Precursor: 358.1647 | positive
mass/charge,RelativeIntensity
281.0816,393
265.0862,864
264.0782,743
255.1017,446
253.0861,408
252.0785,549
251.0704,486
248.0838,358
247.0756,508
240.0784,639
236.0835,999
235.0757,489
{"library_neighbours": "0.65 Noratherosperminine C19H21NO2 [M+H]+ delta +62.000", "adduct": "[M+H]+", "candidate_formulas": "C20H23NO5 (-0.6 ppm), C14H32NO3PS2 (+3.6 ppm), C13H20FN7O4 (+3.8 ppm); 27 CHNOPSFCl formulas within 5 ppm", "formula": "C20H23NO5", "class": "Alkaloids and derivatives > Aporphines", "smiles": "COc1cc2c(cc1O)CC1c3c(cc(OC)c(OC)c3-2)CC[N+]1(C)[O-]", "name": "Rogersine beta-N-oxide", "instrument": "Orbitrap ID-X", "collision_energy": "NCE 60%"}
